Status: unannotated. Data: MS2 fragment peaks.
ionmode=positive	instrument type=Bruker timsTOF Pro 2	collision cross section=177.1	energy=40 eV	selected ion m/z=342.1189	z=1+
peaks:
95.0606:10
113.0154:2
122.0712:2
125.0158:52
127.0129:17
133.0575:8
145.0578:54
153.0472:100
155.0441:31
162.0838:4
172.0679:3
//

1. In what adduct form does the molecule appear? [M+H]+
2. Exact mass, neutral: 341.1106
3. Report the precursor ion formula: C16H19ClF2N3O+
4. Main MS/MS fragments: 162.0838 C6H10F2N3+; 145.0578 C6H7F2N2+; 133.0575 C5H7F2N2+; 95.0606 C5H7N2+
5. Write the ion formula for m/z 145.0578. C6H7F2N2+
6. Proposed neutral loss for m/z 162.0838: C10H9ClO
7. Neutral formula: C16H18ClF2N3O
8. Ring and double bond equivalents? 8
9. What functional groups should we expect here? amide; benzene ring; imidazole; aryl chloride
10. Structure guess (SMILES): CC(C)(C(=O)NCCc1nccn1C(F)F)c1cccc(Cl)c1
